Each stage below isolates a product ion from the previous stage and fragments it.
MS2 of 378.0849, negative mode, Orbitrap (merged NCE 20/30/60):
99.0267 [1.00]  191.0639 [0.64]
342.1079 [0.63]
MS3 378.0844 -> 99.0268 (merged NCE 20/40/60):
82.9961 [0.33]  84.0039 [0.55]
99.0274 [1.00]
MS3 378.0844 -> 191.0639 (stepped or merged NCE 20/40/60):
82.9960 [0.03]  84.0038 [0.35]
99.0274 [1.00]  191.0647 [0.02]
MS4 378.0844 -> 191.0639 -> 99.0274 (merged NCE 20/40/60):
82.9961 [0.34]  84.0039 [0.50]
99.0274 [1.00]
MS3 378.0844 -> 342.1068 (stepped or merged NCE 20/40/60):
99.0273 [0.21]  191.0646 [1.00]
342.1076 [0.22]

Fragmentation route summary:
C18H18ClFN3OS- -(ClH)-> C18H17FN3OS-
adduct	[M+Cl]-
formula	C18H18FN3OS
smiles	s1c(-n2cccc2)nc(C(C)C)c1C(=O)Nc1ccc(C)c(F)c1
name	N-(3-FLUORO-4-METHYLPHENYL)-4-(PROPAN-2-YL)-2-(1H-PYRROL-1-YL)-1,3-THIAZOLE-5-CARBOXAMIDE
